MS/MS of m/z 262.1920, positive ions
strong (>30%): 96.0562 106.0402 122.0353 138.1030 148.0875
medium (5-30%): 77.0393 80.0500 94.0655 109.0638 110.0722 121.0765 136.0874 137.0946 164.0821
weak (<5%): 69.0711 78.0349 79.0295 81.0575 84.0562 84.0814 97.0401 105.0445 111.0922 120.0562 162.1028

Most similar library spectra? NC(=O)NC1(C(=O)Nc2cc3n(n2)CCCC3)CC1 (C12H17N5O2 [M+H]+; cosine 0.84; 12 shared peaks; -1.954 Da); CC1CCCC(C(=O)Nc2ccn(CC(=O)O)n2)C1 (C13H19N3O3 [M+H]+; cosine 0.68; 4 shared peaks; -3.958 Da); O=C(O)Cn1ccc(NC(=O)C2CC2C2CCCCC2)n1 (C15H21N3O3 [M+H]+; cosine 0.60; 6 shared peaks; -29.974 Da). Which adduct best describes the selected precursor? [M+H]+. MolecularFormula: C15H23N3O. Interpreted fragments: 148.0875 C8H10N3+; 138.1030 C7H12N3+; 136.0874 C7H10N3+; 122.0353 C5H4N3O+; 121.0765 C7H9N2+; 106.0402 C5H4N3+; 96.0562 C4H6N3+; 94.0655 C6H8N+. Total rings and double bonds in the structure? 6. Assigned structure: C1CCn2nc(NC(=O)C(C)(C)C3CCC3)cc2C1. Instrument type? Bruker timsTOF Pro 2. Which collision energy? 60 eV. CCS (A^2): 168.6.
